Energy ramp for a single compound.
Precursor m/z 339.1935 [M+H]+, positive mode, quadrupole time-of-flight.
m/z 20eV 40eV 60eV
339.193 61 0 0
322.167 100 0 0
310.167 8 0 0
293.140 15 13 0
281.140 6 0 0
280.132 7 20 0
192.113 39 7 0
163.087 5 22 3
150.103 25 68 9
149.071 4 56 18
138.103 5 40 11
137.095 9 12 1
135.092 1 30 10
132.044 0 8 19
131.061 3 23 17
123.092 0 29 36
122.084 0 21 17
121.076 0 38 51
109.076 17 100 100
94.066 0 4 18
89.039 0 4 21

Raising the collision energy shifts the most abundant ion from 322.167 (C18H20N5O+) to 109.076 (C6H9N2+).
Determine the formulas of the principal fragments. 322.167 C18H20N5O+, 293.140 C17H17N4O+, 280.132 C16H16N4O+, 150.103 C8H12N3+, 138.103 C7H12N3+, 135.092 C8H11N2+, 131.061 C8H7N2+, 123.092 C7H11N2+. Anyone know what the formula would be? C18H22N6O. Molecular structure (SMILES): c1(-c2noc(C3CNCC3c3cnn(C)c3C)n2)ccc(CN)cc1.
